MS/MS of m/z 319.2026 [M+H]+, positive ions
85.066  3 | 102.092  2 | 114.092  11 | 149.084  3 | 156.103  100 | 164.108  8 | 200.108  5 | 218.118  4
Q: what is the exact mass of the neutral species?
318.1943
Formulas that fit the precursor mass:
C16H31O4P (-2.1 ppm), C18H26N2O3 (+3.1 ppm), C23H26O (-9.6 ppm); 18 CHNOPSFCl formulas within 10 ppm
What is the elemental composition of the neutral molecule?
C18H26N2O3
Precursor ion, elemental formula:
C18H27N2O3+
Fragmentation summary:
164.108 C10H14NO+; 156.103 C8H14NO2+; 114.092 C6H12NO+
RDB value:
7
Can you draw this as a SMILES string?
COc1ccc2c(c1NC(=O)CCNC(=O)C(C)(C)C)CCC2
Instrument:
Bruker timsTOF Pro 2
Collision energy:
stepped 20/40/60 eV
CCS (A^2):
181.7
